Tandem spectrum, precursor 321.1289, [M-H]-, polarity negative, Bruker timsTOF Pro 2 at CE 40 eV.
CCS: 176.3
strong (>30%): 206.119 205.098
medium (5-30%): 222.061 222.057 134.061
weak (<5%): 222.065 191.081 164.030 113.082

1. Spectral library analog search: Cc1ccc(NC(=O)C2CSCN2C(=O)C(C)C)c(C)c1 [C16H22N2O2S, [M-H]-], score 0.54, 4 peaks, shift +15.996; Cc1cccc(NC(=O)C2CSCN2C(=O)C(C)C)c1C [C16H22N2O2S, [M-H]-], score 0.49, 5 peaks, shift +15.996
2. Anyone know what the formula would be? C16H22N2O3S
3. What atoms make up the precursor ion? C16H21N2O3S-
4. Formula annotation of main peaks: 205.098 C11H13N2O2-; 191.081 C10H11N2O2-; 134.061 C8H8NO-
5. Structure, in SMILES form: CCCC(=O)N1CSCC1C(=O)NCc1cccc(OC)c1
